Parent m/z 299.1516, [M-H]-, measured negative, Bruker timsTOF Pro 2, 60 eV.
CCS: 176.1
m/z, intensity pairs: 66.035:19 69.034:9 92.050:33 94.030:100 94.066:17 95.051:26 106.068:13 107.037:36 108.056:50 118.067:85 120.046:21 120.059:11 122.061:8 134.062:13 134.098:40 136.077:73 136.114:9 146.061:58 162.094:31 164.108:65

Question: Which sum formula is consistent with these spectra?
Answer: C16H20N4O2
Question: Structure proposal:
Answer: Cc1nnccc1NC(=O)N1CCC(C)CC1c1ccco1
